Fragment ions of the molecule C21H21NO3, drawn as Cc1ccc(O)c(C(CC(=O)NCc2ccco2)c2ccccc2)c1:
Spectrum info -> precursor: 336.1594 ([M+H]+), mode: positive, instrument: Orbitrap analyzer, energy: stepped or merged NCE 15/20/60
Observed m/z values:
53.0383 0.099 [C4H5+]
81.0332 1.000 [C5H5O+]
96.0442 0.029 [C5H6NO+]
98.0599 0.027 [C5H8NO+]
105.0697 0.097 [C8H9+]
121.0646 0.039 [C8H9O+]
136.0756 0.041 [C8H10NO+]
161.0596 0.027 [C10H9O2+]
182.0724 0.037 [C13H10O+]
185.0961 0.047 [C13H13O+]
186.0912 0.114
197.0959 0.102 [C14H13O+]
228.1020 0.044 [C14H14NO2+]
239.1066 0.138 [C16H15O2+]
268.1333 0.044 [C17H18NO2+]
336.1591 0.133 [C21H22NO3+]
